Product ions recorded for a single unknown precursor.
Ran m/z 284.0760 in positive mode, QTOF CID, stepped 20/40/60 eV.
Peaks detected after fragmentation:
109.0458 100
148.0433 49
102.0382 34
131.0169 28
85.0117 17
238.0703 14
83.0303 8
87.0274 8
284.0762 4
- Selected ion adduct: [M+H]+
- What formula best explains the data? C13H14FNO3S
- Elucidated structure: O=C(Cc1ccccc1F)NC1(C(=O)O)CCSC1
